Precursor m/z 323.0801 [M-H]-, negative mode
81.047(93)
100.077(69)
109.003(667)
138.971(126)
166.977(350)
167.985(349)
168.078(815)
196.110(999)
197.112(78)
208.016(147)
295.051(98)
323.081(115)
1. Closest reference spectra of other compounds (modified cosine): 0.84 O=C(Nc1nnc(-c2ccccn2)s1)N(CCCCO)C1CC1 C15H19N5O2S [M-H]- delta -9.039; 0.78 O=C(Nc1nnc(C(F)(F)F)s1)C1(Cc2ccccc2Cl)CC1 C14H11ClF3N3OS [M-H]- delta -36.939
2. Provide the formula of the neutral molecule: C11H15F3N4O2S
3. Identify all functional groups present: alcohol, urea, trifluoromethyl
4. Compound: 3-cyclopropyl-3-(4-hydroxybutyl)-1-[5-(trifluoromethyl)-1,3,4-thiadiazol-2-yl]urea
5. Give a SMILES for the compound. O=C(Nc1nnc(C(F)(F)F)s1)N(CCCCO)C1CC1
6. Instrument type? Bruker timsTOF Pro 2
7. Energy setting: 40 eV
8. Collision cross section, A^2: 167.6
